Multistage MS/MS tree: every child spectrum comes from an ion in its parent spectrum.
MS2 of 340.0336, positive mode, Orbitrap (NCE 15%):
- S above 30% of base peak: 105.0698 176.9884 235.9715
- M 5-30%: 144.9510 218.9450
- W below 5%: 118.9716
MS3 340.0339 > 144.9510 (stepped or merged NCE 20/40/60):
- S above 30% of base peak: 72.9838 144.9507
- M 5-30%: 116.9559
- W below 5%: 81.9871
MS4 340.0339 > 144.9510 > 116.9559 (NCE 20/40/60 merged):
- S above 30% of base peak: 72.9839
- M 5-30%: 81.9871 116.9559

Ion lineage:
C14H15ClN3OS2+ -(C9H13N3S)-> C5H2ClOS+ -(CO)-> C4H2ClS+
Which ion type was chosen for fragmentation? [M+H]+. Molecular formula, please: C14H14ClN3OS2. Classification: Thiophenes / Thiophene carboxylic acids and derivatives. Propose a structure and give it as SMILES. c1ccccc1C(C)NC(=S)NNC(=O)c1ccc(Cl)s1.
